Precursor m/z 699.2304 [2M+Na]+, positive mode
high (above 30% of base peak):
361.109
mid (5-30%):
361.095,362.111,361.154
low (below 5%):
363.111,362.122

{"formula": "C15H19FN4O2S", "instrument": "Bruker timsTOF Pro 2", "collision_energy": "20/40/60 eV combined", "ccs": "279.7"}
